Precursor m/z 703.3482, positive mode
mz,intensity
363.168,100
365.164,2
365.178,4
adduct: [2M+Na]+
formula: C20H24N2O3
instrument: Bruker timsTOF Pro 2
collision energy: 20 eV
ccs: 272.0
